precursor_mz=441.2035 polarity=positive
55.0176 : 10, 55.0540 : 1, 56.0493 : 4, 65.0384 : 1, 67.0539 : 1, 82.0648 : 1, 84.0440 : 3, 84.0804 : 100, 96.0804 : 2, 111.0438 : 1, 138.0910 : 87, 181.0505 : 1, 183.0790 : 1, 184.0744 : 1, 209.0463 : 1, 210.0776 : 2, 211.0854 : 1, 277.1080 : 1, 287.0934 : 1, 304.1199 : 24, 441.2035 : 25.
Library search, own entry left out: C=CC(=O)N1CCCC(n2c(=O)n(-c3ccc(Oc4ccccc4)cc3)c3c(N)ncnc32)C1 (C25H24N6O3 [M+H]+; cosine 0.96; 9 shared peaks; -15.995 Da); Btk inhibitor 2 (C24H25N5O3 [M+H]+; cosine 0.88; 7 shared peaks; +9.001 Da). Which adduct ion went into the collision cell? [M+H]+. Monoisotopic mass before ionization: 440.1961. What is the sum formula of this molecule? C25H24N6O2. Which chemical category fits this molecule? Diphenylethers. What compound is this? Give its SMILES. C=CC(=O)N1CCCC(n2nc(-c3ccc(Oc4ccccc4)cc3)c3c(N)ncnc32)C1. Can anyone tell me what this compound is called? Ibrutinib. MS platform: Orbitrap ID-X. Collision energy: merged NCE 20/45/60.
